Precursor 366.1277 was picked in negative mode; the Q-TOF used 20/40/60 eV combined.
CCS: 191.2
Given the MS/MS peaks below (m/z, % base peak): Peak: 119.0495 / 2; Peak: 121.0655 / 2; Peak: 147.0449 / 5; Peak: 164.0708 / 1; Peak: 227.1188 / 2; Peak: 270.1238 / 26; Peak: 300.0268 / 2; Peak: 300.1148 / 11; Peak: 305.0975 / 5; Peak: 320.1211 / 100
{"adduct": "[M+HCOO]-", "precursor_ion": "C17H18F2N3O4-", "formula": "C16H17F2N3O2", "rdbe": "9", "groups": "amide, benzene ring", "smiles": "CC(NC(=O)CCc1cccc(OC(F)F)c1)c1cnccn1"}
